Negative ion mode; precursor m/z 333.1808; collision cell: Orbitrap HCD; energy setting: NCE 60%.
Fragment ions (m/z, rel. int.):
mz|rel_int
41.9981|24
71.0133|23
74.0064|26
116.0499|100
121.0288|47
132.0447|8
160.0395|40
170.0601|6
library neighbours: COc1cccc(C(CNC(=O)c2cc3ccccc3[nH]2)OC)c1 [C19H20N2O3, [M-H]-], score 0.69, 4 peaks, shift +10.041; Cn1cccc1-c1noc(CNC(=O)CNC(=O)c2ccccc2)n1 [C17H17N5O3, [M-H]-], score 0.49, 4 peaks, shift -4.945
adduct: [M-H]-
formula: C18H26N2O4
rdbe: 7
smiles: CCCN(CCC)C(=O)C(CCC(=O)O)NC(=O)c1ccccc1
name: proglumide
